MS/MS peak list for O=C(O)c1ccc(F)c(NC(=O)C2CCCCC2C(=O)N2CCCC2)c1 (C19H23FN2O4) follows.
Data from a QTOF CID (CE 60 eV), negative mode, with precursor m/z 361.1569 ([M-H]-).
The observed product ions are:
m/z | RelativeIntensity %
:--- | :---
110.042 | 100
90.035 | 21
118.029 | 14
198.092 | 5
